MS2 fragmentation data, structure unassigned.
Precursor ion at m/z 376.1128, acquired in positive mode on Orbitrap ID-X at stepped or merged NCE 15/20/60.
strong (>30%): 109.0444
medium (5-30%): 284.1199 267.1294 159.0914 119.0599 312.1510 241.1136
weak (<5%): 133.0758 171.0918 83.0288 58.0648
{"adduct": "[M+H]+", "neutral_mass": "375.1053", "precursor_ion": "C18H19FN3O3S+", "fragments": "284.1199 C16H15FN3O+, 159.0914 C10H11N2+, 109.0444 C7H6F+", "diagnostic_ions": "109.0444 = fluorobenzyl", "formula": "C18H18FN3O3S", "rdbe": "11", "groups": "amide; aniline nitrogen; sulfonamide; benzene ring; aryl fluoride", "smiles": "O=C(CN1c2ccccc2N(C2CC2)S1(=O)=O)NCc1ccc(F)cc1"}
